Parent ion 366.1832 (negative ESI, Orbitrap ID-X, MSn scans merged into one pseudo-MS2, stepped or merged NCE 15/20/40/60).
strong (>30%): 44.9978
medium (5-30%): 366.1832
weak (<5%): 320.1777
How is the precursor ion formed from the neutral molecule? [M+HCOO]-. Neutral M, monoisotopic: 321.1853. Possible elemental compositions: C17H24FN3O2 (-0.8 ppm), C20H23N3O (+2.8 ppm), C19H28ClNO (-2.9 ppm), C14H25F2N3O3 (-4.4 ppm); 10 CHNOPSFCl formulas within 5 ppm. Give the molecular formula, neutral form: C17H24FN3O2. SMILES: O=C(NCc1ccc(F)cc1)NCC1(N2CCOCC2)CCC1.
